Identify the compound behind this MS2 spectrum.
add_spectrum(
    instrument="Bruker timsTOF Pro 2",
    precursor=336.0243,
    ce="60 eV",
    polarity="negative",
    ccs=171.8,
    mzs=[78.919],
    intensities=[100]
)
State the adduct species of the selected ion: [M-H]-. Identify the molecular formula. C15H16BrNO3. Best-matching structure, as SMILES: c1cc(C)c(C(=O)NC(C)(CO)c2cccc(Br)c2)o1. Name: N-[2-(3-bromophenyl)-1-hydroxypropan-2-yl]-3-methylfuran-2-carboxamide.
